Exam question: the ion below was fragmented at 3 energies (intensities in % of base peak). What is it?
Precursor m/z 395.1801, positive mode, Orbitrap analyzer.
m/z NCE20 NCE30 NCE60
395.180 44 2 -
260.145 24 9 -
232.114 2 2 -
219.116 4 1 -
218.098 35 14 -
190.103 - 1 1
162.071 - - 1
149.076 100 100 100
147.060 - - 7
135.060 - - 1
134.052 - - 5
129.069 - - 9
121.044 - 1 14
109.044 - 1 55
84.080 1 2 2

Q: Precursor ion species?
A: [M+H]+
Q: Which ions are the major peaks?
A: 260.145 C16H19FNO+; 218.098 C13H13FNO+; 149.076 C10H10F+; 121.044 C8H6F+; 109.044 C7H6F+
Q: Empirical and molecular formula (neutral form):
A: C20H27FN2O3S
Q: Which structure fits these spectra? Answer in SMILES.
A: O=C(N1CCC(N2CCS(=O)(=O)CC2)CC1)C1(c2cccc(F)c2)CCC1
